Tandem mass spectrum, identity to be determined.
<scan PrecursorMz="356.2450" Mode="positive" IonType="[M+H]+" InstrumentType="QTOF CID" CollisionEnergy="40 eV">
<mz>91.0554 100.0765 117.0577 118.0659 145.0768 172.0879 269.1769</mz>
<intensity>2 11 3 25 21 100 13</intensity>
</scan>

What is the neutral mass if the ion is [M+H]+? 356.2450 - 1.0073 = 355.2377 Da.
For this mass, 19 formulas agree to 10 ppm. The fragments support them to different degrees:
C20H29N5O +1.4 ppm, 100%
C18H34N3O2P -3.2 ppm, 31%
C20H34FNOS +9.0 ppm, 31%
Fragment-based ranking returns C20H29N5O; error = +1.4 ppm, RDBE = 9.
Top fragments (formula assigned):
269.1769 C16H21N4+, loss of morpholine (C4H9NO)
172.0879 C10H10N3+, loss of C10H20N2O
118.0659 C8H8N+, loss of C12H22N4O
100.0765 C5H10NO+, loss of C15H20N4; methylene-morpholinium
Cleavage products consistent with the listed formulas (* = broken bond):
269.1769 *CC1CCCN(Cc2ccc(-n3cncn3)c(C)c2)C1
172.0879 *Cc1ccc(-n2cncn2)c(C)c1
100.0765 *CN1CCOCC1
Formula C20H29N5O - structure c1ncn(-c2ccc(CN3CCCC(CN4CCOCC4)C3)cc2C)n1.
